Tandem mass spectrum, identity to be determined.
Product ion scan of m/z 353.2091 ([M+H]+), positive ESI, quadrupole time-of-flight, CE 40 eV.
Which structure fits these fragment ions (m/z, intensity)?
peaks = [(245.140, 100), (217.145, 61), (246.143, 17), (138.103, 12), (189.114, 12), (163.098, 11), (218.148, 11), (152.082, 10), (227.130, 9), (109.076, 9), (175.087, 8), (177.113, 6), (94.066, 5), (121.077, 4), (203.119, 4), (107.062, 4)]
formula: C19H24N6O
name: 1-[6-(cyclopropylamino)pyrimidin-4-yl]-N-(5-methylpyridin-2-yl)piperidine-3-carboxamide
smiles: C(=O)(Nc1ccc(C)cn1)C1CCCN(c2cc(NC3CC3)ncn2)C1
